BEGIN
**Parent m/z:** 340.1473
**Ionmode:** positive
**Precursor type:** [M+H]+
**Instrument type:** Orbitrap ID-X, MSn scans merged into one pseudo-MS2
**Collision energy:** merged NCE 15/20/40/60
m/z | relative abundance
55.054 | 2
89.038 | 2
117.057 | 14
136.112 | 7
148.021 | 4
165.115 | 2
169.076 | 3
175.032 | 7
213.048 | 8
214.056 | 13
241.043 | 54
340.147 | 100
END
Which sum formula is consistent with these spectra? C19H21N3OS. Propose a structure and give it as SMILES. CC1CCN(C(=O)Cc2csc3nc(-c4ccccc4)cn23)CC1.
